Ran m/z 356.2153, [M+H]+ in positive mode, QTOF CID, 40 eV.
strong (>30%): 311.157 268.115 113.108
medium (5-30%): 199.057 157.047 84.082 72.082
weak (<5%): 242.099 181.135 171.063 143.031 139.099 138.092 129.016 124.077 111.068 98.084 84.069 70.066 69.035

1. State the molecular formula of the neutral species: C18H27F2N3O2
2. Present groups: amide, tertiary amine, benzene ring, piperazine, aryl fluoride
3. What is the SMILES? CN(C)CCN1CCN(C(=O)CCCOc2ccc(F)cc2F)CC1
